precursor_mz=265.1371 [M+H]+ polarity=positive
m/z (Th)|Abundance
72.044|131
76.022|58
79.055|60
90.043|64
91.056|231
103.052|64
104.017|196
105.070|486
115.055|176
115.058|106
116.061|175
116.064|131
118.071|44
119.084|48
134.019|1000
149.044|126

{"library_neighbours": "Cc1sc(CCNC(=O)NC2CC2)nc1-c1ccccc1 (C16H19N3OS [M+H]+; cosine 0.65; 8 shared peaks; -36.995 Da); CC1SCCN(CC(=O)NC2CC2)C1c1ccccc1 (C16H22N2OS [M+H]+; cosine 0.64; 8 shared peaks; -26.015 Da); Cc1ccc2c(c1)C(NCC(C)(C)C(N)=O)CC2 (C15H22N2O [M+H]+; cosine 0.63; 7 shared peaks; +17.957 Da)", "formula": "C14H20N2OS", "fragments": "134.019 C8H6S+; 115.055 C9H7+; 105.070 C8H9+; 104.017 C3H6NOS+; 91.056 C7H7+", "groups": "amide; primary amine; thioether; benzene ring", "smiles": "CC(N)C(=O)N1CCSC(C)C1c1ccccc1", "instrument": "Bruker timsTOF Pro 2", "collision_energy": "60 eV", "ccs": "161.4"}
